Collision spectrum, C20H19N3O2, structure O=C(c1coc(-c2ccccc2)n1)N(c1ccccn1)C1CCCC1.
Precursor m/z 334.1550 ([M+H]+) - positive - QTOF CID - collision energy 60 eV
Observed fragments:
77.0394 | 63 = C6H5+; 78.0345 | 95 = C5H4N+; 89.0394 | 252; 91.0551 | 41; 105.0345 | 71; 116.0503 | 999 = C8H6N+; 128.0500 | 29 = C9H6N+; 135.0560 | 35 = C7H7N2O+; 144.0452 | 119 = C9H6NO+; 146.0614 | 55 = C9H8NO+; 171.0554 | 29 = C10H7N2O+; 172.0397 | 41 = C10H6NO2+
